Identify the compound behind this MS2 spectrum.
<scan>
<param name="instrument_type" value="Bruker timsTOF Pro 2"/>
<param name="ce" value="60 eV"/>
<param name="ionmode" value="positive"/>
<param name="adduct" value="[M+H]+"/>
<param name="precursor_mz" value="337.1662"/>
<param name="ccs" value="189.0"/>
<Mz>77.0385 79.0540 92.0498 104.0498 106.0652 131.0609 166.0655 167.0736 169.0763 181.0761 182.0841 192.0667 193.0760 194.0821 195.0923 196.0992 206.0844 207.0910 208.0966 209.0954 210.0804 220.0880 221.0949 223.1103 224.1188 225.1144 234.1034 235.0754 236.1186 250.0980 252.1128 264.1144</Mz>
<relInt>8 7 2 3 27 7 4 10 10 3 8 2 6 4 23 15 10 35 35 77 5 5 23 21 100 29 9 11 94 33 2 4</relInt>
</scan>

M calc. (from [M+H]+): 337.1662 - 1.0073 = 336.1589 Da
Of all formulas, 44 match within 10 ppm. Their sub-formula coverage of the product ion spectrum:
C19H20N4O2 +0.9 ppm, 93%
C11H24N6O4S +2.8 ppm, 90%
C12H17FN10O +5.5 ppm, 93%
C15H16N10 +8.9 ppm, 85%
Fragment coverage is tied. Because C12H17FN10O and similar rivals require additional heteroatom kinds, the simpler C19H20N4O2 is chosen (+0.9 ppm; RDBE 12).
Product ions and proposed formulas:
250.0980 C15H12N3O+, loss of C4H9NO
236.1186 C15H14N3+, loss of C4H7NO2
224.1188 C14H14N3+, loss of C5H7NO2
207.0910 C14H11N2+, loss of C5H10N2O2
206.0844 C14H10N2+, loss of C5H11N2O2
195.0923 C13H11N2+, loss of C6H10N2O2
106.0652 C7H8N+, loss of C12H13N3O2
This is N-({[4-(1-methyl-1H-1,3-benzodiazol-2-yl)phenyl]carbamoyl}methyl)propanamide (C19H20N4O2): CCC(=O)NCC(=O)Nc1ccc(-c2nc3ccccc3n2C)cc1
